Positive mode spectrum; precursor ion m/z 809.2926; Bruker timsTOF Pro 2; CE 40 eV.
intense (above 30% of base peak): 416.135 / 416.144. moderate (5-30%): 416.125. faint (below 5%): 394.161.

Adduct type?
[2M+Na]+
Which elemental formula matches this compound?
C17H18F3N7O
